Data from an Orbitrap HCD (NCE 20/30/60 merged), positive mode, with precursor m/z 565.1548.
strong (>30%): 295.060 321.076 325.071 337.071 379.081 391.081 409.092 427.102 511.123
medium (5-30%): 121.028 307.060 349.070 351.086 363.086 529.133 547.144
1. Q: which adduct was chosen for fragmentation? [M+H]+
2. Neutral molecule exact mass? 564.1479
3. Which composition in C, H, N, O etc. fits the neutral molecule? C26H28O14
4. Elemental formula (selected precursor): C26H29O14+
5. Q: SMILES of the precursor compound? O=c1cc(-c2ccc(O)cc2)oc2c(C3OC(CO)C(O)C(O)C3O)c(O)c(C3OCC(O)C(O)C3O)c(O)c12
6. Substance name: Vicenin-1
